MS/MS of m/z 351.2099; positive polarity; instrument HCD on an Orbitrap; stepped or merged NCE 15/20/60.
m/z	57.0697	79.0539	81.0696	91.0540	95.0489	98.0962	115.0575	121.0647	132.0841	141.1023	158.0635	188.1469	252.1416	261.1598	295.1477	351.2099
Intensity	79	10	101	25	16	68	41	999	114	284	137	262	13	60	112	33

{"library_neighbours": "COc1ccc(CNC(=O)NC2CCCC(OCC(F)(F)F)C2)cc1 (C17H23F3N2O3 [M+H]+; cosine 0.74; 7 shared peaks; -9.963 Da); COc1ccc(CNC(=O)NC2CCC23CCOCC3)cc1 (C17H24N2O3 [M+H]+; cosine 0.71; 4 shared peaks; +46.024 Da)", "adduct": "[M+H]+", "neutral_mass": "350.2028", "formula": "C19H30N2O2S", "groups": "methoxy, urea, thioether, benzene ring, piperidine", "smiles": "c1(OC)ccc(CNC(=O)N2CCCCC2CSC(C)(C)C)cc1"}
